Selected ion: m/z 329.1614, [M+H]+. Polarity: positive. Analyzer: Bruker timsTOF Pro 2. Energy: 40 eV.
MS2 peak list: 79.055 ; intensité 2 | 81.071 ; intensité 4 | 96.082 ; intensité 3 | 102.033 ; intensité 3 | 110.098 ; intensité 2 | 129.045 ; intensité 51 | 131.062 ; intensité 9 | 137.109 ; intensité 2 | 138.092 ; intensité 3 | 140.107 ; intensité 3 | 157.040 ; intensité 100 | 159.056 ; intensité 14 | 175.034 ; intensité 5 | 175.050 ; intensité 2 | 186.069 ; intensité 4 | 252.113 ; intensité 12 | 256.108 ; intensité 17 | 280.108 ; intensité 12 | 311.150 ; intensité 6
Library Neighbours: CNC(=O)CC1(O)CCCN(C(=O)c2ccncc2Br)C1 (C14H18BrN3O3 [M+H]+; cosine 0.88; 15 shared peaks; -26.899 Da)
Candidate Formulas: C10H26ClN6O2P (-0.7 ppm), C17H20N4O3 (+1.8 ppm), C13H25FO8 (+2.4 ppm), C11H22F2N4O5 (-5.2 ppm), C12H20F4N4O2 (+5.7 ppm); 45 CHNOPSFCl formulas within 10 ppm
Formula: C17H20N4O3
Fragments: 280.108 C16H14N3O2+, 256.108 C14H14N3O2+, 159.056 C9H7N2O+, 157.040 C9H5N2O+, 129.045 C8H5N2+
Smiles: CNC(=O)CC1(O)CCCN(C(=O)c2ccnc3ccncc23)C1
